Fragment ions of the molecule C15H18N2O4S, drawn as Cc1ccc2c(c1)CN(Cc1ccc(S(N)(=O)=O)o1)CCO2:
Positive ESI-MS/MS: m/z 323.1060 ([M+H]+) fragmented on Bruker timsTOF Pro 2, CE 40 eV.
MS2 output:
- dominant [> 30 %]: 96.0453 [C5H6NO+]; 97.0292
- intermediate [5–30 %]: 119.0866 [C9H11+]; 121.0655 [C8H9O+]; 122.0614 [C7H8NO+]; 147.0815 [C10H11O+]; 160.0070 [C5H6NO3S+]; 162.0923 [C10H12NO+]; 164.1076 [C10H14NO+]
- minor [≤ 5 %]: 79.0185 [C5H3O+]; 95.0500; 105.0700 [C8H9+]; 201.0330 [C7H9N2O3S+]
CCS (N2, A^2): 174.3
